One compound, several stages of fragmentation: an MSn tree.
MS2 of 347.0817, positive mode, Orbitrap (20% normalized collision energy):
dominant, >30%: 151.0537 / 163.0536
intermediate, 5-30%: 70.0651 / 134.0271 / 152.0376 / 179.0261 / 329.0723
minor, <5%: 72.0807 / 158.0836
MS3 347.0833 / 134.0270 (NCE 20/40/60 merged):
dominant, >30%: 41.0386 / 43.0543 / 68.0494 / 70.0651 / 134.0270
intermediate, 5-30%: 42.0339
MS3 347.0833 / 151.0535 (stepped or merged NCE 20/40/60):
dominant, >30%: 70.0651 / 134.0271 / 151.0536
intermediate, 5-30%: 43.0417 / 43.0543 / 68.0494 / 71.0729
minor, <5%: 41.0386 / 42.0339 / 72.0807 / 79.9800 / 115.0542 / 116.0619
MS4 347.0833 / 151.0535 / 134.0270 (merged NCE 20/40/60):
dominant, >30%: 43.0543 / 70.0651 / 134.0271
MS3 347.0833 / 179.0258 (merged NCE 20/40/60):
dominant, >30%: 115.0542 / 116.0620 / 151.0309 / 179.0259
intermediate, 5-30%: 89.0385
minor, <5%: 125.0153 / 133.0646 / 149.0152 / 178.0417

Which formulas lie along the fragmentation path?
C14H20ClN2O4S+, minus C10H12ClNO2 gives C4H8NO2S+
C14H20ClN2O4S+, minus C10H9ClO2 gives C4H11N2O2S+, minus H3N gives C4H8NO2S+
C14H20ClN2O4S+, minus C4H12N2O3S gives C10H8ClO+
Which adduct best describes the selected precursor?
[M+H]+
Which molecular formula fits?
C14H19ClN2O4S
Structure, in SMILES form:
O=C(O)C(CNS(=O)(=O)N1CCCC1)Cc1ccc(Cl)cc1
